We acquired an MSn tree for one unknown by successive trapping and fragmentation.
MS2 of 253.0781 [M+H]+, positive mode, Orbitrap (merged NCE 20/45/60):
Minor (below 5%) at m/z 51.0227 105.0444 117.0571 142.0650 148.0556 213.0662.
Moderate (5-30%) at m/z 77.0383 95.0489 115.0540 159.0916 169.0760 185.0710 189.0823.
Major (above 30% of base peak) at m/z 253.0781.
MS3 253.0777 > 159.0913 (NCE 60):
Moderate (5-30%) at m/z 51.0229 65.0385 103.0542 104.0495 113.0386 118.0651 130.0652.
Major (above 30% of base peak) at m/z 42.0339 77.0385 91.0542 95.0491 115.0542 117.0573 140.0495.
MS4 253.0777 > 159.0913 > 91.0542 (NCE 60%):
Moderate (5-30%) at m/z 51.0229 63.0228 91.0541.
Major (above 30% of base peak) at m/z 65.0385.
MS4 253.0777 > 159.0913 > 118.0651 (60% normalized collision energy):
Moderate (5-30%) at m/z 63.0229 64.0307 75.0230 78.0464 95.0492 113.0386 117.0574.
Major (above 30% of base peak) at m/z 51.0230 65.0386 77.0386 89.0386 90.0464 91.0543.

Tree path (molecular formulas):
C12H11F2N2O2+ -(C2F2O2)-> C10H11N2+ -(C2H3N)-> C8H8N+
Question: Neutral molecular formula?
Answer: C12H10F2N2O2
Question: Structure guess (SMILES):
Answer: Cc1nn(-c2ccccc2)c(C(F)F)c1C(=O)O
